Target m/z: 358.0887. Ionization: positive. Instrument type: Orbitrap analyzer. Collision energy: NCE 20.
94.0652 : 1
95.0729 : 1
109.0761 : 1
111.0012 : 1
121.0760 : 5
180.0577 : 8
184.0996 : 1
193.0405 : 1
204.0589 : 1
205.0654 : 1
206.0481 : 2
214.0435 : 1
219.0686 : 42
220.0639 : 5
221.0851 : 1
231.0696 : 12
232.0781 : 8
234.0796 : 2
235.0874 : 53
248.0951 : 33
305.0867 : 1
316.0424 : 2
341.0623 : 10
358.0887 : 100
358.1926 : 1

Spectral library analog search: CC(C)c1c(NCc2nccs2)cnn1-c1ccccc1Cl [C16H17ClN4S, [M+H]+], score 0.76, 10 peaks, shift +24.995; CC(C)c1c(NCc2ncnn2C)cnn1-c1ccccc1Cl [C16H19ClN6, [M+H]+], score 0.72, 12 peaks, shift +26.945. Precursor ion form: [M+H]+. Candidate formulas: C17H16ClN5S (-0.2 ppm), C14H23Cl2FNO2P (-3.7 ppm), C9H14F3N7O3S (-4.7 ppm); 53 CHNOPSFCl formulas within 5 ppm. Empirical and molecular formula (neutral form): C17H16ClN5S. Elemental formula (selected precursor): C17H17ClN5S+. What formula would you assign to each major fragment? 341.0623 C17H14ClN4S+; 248.0951 C13H15ClN3+; 235.0874 C12H14ClN3+; 231.0696 C11H11N4S+; 219.0686 C12H12ClN2+. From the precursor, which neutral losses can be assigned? H3N (ammonia) to 341.0623. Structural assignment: CC(C)c1c(NCc2nc(C#N)cs2)cnn1-c1ccccc1Cl.
